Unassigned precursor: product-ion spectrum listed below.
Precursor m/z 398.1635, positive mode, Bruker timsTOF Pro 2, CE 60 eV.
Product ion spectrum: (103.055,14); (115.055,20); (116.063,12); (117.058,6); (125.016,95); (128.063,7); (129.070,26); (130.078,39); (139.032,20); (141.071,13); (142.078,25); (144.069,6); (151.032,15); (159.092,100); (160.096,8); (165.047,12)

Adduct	[M+H]+
Formula	C22H24ClN3O2
Smiles	Cc1ccc2c(c1)nc(CNC(=O)C1(c3ccccc3Cl)CCOCC1)n2C
Name	4-(2-chlorophenyl)-N-[(1,5-dimethyl-1H-1,3-benzodiazol-2-yl)methyl]oxane-4-carboxamide
